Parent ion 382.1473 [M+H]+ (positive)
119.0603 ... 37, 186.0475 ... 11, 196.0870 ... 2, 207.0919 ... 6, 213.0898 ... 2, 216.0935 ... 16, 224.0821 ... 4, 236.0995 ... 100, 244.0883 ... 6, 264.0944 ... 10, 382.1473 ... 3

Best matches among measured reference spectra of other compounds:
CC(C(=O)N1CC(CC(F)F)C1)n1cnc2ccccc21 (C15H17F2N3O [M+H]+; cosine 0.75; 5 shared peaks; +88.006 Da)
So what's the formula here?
C20H17F2N5O
Peak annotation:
264.0944 C13H12F2N3O+; 236.0995 C12H12F2N3+; 216.0935 C12H11FN3+; 186.0475 C7H6F2N3O+; 119.0603 C7H7N2+
Precursor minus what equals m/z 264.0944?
C7H6N2
RDBE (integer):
14
Compound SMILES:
c1cccc(C(C(=O)Nc2cnn(C)c2C(F)F)n2cnc3ccccc32)c1
Instrument:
Orbitrap ID-X
Which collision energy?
NCE 30%
